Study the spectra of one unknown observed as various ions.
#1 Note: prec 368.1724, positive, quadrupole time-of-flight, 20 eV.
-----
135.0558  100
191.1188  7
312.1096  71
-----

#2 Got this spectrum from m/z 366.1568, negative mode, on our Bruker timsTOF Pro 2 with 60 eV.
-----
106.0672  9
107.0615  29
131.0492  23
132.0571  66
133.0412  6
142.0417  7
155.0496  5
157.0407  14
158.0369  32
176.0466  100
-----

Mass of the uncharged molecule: 367.1651 from 368.1724 as [M+H]+, 367.1641 from 366.1568 as [M-H]-.
MolecularFormula:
C19H21N5O3
Fragment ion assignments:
from the [M-H]- precursor, 176.0466 C8H6N3O2-, 158.0369 C8H4N3O-, 132.0571 C7H6N3-, 107.0615 C6H7N2-, 106.0672 C7H8N-
Resolved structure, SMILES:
n1c(C(=O)Nc2ccc(-c3noc(=O)[nH]3)cc2)cc(C2CC2)n1C(C)(C)C
